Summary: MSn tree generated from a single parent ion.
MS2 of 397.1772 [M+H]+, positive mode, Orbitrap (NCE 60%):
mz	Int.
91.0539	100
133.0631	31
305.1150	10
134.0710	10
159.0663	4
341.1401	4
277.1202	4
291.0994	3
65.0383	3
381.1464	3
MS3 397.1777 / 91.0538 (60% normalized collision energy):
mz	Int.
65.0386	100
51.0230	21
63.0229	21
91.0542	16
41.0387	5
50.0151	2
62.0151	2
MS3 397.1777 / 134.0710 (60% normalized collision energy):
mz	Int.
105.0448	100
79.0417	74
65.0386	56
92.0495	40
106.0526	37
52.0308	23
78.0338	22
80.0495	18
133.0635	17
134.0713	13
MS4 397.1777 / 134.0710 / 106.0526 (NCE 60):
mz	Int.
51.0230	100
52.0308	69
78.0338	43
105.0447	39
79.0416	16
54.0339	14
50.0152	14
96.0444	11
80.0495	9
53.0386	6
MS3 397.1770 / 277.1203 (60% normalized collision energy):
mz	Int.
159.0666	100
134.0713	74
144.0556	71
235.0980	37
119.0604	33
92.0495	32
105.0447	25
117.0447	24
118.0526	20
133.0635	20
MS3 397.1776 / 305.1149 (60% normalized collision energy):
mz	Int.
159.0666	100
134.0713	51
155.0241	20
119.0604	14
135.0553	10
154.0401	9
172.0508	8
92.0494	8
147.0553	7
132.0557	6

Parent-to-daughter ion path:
C23H21N6O+, minus C16H14N6O gives C7H7+
C23H21N6O+, minus C16H13N3O gives C7H8N3+, minus CH2N gives C6H6N2+
C23H21N6O+, minus C8H8O gives C15H13N6+
C23H21N6O+, minus C7H8 gives C16H13N6O+
Give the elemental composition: C23H20N6O. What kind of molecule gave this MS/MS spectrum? Diazanaphthalenes / Benzodiazines. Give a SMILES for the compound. COc1cccc2c(NCc3ccccc3)nc(-n3c(N)nc4ccccc43)nc12.
